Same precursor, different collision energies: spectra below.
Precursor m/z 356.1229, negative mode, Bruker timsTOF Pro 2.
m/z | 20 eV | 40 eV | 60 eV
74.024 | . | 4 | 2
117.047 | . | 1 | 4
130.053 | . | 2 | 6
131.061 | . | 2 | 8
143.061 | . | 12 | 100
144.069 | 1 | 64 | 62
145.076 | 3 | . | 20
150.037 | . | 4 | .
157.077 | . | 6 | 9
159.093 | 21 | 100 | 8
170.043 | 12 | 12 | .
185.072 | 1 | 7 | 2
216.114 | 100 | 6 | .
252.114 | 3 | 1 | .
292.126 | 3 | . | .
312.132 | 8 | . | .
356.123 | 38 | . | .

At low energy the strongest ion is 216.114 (C12H14N3O-), but at high energy 143.061 (C9H7N2-) outgrows it.
Note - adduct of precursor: [M-H]-. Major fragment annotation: 216.114 C12H14N3O-; 170.043 C5H7F3NO2-; 159.093 C10H11N2-; 145.076 C9H9N2-; 144.069 C9H8N2-; 143.061 C9H7N2-. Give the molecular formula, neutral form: C16H18F3N3O3. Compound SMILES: CCc1nc2ccccc2n1CC(=O)N(CCC(F)(F)F)CC(=O)O. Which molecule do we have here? 2-[2-(2-ethyl-1H-1,3-benzodiazol-1-yl)-N-(3,3,3-trifluoropropyl)acetamido]acetic acid.
